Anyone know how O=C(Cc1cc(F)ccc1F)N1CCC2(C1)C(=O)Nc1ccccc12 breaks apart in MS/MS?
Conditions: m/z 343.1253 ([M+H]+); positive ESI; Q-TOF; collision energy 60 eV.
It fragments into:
77.039 23 C6H5+
101.020 73
107.030 62 C7H4F+
115.055 81 C9H7+
117.058 77 C8H7N+
118.065 63 C8H8N+
127.036 999 C7H5F2+
130.066 68 C9H8N+
132.045 194
132.081 205
142.066 193
144.081 82
146.061 49
154.066 49
160.076 263
172.077 26
Ion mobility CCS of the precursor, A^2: 176.8
